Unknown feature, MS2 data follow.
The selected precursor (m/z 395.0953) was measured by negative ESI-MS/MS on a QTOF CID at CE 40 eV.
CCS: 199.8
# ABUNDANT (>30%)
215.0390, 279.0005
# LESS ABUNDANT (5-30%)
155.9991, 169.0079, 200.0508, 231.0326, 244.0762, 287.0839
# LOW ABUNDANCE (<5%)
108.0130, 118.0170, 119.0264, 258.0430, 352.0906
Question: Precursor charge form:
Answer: [M-H]-
Question: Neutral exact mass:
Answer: 396.1023
Question: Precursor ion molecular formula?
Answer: C17H20ClN4O3S-
Question: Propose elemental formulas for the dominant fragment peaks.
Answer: 244.0762 C9H14N3O3S-; 169.0079 C6H5N2O2S-
Question: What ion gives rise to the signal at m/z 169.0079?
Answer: C6H5N2O2S-
Question: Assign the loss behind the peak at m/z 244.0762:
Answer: C8H6ClN
Question: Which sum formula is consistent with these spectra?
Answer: C17H21ClN4O3S
Question: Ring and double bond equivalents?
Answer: 9
Question: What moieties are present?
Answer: sulfonamide; urea; benzene ring; pyridine; aryl chloride
Question: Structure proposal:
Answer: Clc1cccc(CN(CC)C(=O)Nc2ccc(S(=O)(=O)N(C)C)cn2)c1
